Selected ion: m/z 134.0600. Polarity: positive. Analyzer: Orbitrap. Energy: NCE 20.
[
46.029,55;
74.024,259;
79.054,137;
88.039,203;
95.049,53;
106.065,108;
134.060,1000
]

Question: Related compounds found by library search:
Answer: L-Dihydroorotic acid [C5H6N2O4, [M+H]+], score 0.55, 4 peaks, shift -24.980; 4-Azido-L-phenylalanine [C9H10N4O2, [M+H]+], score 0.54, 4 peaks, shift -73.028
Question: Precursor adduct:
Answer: [M+H-2H2O]+
Question: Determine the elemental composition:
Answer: C8H11NO3
Question: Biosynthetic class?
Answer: Alkaloids > Nicotinic acid alkaloids > Pyridine alkaloids
Question: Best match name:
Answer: pyridoxine
Question: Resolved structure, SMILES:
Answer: Cc1ncc(CO)c(CO)c1O
Question: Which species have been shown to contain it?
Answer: Homo sapiens, Escherichia coli
